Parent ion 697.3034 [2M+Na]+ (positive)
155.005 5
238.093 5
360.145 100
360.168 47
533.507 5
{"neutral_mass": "337.1557", "formula": "C17H24ClN3O2", "fragments": "360.145 C17H24ClN3NaO2+", "instrument": "Bruker timsTOF Pro 2", "collision_energy": "60 eV", "ccs": "248.1"}
